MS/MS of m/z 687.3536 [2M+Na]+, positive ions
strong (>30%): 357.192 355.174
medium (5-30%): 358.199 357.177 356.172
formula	C15H23F3N4O
rdbe	5
instrument	Bruker timsTOF Pro 2
collision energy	40 eV
ccs	259.5
